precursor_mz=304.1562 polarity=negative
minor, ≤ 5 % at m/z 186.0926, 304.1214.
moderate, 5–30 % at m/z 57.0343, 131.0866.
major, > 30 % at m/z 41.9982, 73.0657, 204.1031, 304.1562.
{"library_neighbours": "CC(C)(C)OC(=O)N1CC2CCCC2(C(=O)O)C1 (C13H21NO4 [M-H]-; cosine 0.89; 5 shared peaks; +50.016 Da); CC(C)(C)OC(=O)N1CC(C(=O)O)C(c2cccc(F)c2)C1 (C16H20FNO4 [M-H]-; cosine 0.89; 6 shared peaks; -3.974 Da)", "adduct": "[M-H]-", "candidate_formulas": "C10H23N7O2S (+0.3 ppm), C14H24FNO5 (-1.2 ppm), C17H23NO4 (+2.5 ppm), C15H25F2NOS (+3.2 ppm), C15H28FNS2 (-4.1 ppm); 7 CHNOPSFCl formulas within 5 ppm", "formula": "C17H23NO4", "fragments": "204.1031 C12H14NO2-; 73.0657 C4H9O-; 41.9982 CNO-", "neutral_losses": "C5H8O2 (a Boc group, as isobutene + CO2) to 204.1031", "smiles": "Cc1ccc(C2CN(C(=O)OC(C)(C)C)CC2C(=O)O)cc1", "instrument": "Orbitrap ID-X", "collision_energy": "NCE 30"}
